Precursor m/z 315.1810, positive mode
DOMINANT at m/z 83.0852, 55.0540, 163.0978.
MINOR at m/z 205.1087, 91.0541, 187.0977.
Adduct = [M+H]+
Neutral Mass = 314.1743
Formula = C17H22N4O2
Fragments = 205.1087 C10H13N4O+, 163.0978 C8H11N4+, 91.0541 C7H7+, 83.0852 C6H11+, 55.0540 C4H7+
Smiles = Cc1cc(C)c(-c2noc(C)n2)c(NC(=O)C2CCCCC2)n1
Name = N-[4,6-DIMETHYL-3-(5-METHYL-1,2,4-OXADIAZOL-3-YL)PYRIDIN-2-YL]CYCLOHEXANECARBOXAMIDE
Instrument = Orbitrap ID-X
Collision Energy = 60% (normalized)
